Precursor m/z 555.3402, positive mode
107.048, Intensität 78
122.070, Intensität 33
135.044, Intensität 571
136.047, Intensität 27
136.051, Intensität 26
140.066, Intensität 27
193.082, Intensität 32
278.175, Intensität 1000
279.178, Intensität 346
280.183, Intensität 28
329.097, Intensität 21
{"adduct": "[2M+H]+", "formula": "C16H23NO3", "fragments": "278.175 C16H24NO3+; 135.044 C8H7O2+; 107.048 C7H7O+", "smiles": "C1C(C(C)C)OCCCN1C(=O)c1cccc(OC)c1", "instrument": "Bruker timsTOF Pro 2", "collision_energy": "stepped 20/40/60 eV", "ccs": "235.2"}
